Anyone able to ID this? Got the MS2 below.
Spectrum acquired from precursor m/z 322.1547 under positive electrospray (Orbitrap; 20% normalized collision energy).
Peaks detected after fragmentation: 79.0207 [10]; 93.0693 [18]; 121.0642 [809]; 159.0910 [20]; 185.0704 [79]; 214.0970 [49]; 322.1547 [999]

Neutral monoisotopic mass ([M+H]+): 322.1547 - 1.0073 = 321.1474 Da
With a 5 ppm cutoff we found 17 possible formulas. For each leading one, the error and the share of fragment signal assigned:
C9H17F2N9O2 +0.3 ppm, 99%
C19H19N3O2 -0.9 ppm, 99%
C12H16FN9O +3.9 ppm, 99%
C16H20FN3O3 -4.5 ppm, 99%
Result: C19H19N3O2 (-0.9 ppm, RDBE 12). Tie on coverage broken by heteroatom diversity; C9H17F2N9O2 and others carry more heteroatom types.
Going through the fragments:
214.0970 C12H12N3O+, loss of C7H8O
185.0704 C11H9N2O+, loss of C8H11NO
121.0642 C8H9O+, loss of C11H11N3O
We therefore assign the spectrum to c1cccc(OC)c1CNC(=O)c1cc(C)nn1-c1ccccc1, a compound of formula C19H19N3O2.
